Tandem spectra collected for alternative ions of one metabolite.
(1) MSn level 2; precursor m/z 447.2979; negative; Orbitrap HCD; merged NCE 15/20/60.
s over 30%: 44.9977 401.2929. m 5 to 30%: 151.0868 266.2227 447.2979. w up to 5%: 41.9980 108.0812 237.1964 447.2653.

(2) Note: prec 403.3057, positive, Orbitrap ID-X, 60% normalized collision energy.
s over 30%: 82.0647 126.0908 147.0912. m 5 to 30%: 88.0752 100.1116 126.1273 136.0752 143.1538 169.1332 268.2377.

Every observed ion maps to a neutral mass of 402.2997 from 447.2979 as [M+HCOO]-, 402.2984 from 403.3057 as [M+H]+.
Elemental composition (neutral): C23H38N4O2. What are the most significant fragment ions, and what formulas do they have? from the [M+H]+ precursor, 169.1332 C9H17N2O+; 147.0912 C9H11N2+; 136.0752 C8H10NO+; 126.0908 C7H12NO+; 82.0647 C5H8N+. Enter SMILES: Cc1[nH]c(C(=O)N2CCC(CC(=O)NCCN3CCCCCC3)CC2)c(C)c1C.
